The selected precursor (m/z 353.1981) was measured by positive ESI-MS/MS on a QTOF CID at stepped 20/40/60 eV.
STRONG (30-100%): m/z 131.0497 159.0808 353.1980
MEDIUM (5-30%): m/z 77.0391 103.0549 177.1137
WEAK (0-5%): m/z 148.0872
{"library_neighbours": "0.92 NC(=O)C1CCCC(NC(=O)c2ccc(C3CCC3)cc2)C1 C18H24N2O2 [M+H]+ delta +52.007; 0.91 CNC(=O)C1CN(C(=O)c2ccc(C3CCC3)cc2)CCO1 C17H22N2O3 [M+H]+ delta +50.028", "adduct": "[M+H]+", "formula": "C20H24N4O2", "fragments": "177.1137 C9H13N4+; 159.0808 C11H11O+; 131.0497 C9H7O+; 103.0549 C8H7+; 77.0391 C6H5+", "groups": "amide; benzene ring; piperidine; pyrazole", "smiles": "c1cc(C2CCC2)ccc1C(=O)N1CCCC(c2n[nH]cc2C(N)=O)C1", "name": "3-[1-(4-cyclobutylbenzoyl)piperidin-3-yl]-1H-pyrazole-4-carboxamide"}
